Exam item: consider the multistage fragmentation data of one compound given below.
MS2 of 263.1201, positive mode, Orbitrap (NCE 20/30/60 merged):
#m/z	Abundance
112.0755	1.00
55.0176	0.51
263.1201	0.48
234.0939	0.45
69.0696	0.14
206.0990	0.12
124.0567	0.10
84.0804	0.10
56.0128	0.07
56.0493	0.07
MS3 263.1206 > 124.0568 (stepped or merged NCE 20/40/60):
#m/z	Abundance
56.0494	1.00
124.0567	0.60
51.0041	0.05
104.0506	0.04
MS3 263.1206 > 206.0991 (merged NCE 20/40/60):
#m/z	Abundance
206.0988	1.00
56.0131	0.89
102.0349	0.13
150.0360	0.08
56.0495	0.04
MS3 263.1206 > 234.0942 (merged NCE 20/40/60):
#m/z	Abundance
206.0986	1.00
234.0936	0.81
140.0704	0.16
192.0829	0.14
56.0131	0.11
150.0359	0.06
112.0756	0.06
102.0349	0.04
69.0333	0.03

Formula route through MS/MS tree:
C11H17F2N2O3+ -(C7H9NO2)-> C4H8F2NO+
C11H17F2N2O3+ -(C2H3NO)-> C9H14F2NO2+
C11H17F2N2O3+ -(CH3N)-> C10H14F2NO3+
Q: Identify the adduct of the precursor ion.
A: [M+H]+
Q: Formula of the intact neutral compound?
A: C11H16F2N2O3
Q: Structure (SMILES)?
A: CC1(C(=O)N2CC(OC(F)F)C2)CCC(=O)NC1
